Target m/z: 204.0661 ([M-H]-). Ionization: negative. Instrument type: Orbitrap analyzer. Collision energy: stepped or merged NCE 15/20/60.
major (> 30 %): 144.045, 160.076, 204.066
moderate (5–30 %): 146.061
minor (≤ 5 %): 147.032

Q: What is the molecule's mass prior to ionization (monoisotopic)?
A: 205.0739
Q: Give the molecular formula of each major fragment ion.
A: 160.076 C10H10NO-, 146.061 C9H8NO-, 144.045 C9H6NO-
Q: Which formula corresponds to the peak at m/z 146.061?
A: C9H8NO-
Q: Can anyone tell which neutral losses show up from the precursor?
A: CO2 (carbon dioxide) to 160.076, C2H4O2 (acetic acid) to 144.045
Q: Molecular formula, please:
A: C11H11NO3
Q: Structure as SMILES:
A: COc1ccc2c(ccn2CC(=O)O)c1
Q: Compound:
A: (5-methoxy-1H-indol-1-yl)acetic acid
